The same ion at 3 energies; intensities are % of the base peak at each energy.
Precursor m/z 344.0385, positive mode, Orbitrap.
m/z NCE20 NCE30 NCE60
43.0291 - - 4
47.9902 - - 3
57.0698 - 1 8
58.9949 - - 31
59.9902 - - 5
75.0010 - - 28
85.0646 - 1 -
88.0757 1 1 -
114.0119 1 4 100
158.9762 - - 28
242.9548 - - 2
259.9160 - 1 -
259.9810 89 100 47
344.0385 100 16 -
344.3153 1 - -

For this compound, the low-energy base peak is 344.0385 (C14H16Cl2N3OS+) and the high-energy base peak is 114.0119 (C3H4N3S+).
1. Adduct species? [M+H]+
2. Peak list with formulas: 259.9810 C9H8Cl2N3S+; 158.9762 C7H5Cl2+; 114.0119 C3H4N3S+
3. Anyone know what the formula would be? C14H15Cl2N3OS
4. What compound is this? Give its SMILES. CCCCC(=O)Nc1nnc(Cc2ccc(Cl)cc2Cl)s1
5. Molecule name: N-[5-(2,4-dichlorobenzyl)-1,3,4-thiadiazol-2-yl]pentanamide
